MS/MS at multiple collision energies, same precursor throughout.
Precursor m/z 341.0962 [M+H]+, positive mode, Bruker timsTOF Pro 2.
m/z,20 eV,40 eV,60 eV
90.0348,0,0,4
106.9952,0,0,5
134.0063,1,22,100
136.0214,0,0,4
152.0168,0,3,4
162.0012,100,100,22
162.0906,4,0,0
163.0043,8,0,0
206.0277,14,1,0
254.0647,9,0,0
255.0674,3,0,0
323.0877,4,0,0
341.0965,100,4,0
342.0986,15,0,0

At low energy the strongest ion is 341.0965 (C18H17N2O3S+), but at high energy 134.0063 (C7H4NS+) outgrows it.
1. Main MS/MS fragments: 206.0277 C10H8NO2S+, 162.0012 C8H4NOS+, 134.0063 C7H4NS+
2. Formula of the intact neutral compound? C18H16N2O3S
3. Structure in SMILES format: O=C(c1ccc2ncsc2c1)N1CCOC(c2cccc(O)c2)C1
4. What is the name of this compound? 3-[4-(1,3-benzothiazole-6-carbonyl)morpholin-2-yl]phenol
